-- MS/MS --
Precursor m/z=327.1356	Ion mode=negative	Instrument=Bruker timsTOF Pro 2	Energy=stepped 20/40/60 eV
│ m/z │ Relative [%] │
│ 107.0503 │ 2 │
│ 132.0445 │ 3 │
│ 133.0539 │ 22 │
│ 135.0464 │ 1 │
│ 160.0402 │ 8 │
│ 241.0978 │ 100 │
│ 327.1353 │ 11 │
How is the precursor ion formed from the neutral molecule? [M-H]-
exact_mass_neutral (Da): 328.1423
What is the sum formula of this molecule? C18H20N2O4
Proposed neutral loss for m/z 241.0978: C4H6O2
What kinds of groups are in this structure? ester, amide, phenol, methoxy, benzene ring, pyrrolidine
Best-matching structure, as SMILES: COC(=O)C1CN(C(=O)c2cccn2C)CC1c1ccc(O)cc1
